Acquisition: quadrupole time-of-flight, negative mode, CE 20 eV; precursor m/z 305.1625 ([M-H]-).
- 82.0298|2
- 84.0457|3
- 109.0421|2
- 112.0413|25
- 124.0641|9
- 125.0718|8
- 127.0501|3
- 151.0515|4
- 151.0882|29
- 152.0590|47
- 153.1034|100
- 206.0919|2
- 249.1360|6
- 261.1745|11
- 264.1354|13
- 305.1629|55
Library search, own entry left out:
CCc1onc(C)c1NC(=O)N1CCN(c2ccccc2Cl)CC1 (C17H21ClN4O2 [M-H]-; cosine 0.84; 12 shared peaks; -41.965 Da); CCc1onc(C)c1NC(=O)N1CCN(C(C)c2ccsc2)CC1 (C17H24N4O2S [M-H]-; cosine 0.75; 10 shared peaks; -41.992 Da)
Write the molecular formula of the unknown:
C15H22N4O3
Assigned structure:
N1(C(=O)Nc2c(C)noc2CC)CCCC2C(=O)N(C)CC21
